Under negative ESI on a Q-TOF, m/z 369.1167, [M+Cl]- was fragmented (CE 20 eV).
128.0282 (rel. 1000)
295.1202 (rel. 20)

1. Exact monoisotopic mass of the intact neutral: 334.1463
2. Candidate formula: C16H22N4O2S
3. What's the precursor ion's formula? C16H22ClN4O2S-
4. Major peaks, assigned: 128.0282 C4H6N3S-
5. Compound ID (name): 3-(5-ethyl-1,3,4-thiadiazol-2-yl)-1-(3-hydroxy-2,2-dimethyl-1-phenylpropyl)urea
6. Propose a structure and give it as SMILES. CCc1nnc(NC(=O)NC(c2ccccc2)C(C)(C)CO)s1
